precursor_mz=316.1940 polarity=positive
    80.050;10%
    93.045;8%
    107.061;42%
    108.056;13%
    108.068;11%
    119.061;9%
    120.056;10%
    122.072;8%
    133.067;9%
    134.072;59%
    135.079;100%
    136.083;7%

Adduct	[M+H]+
Formula	C17H22FN5
Groups	tertiary amine; aniline nitrogen; benzene ring; piperazine; pyrimidine; aryl fluoride
Smiles	Cc1ccc(F)c(NCc2cnc(N3CCN(C)CC3)nc2)c1
Name	2-fluoro-5-methyl-N-{[2-(4-methylpiperazin-1-yl)pyrimidin-5-yl]methyl}aniline
Instrument	Bruker timsTOF Pro 2
Collision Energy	60 eV
Ccs	186.0
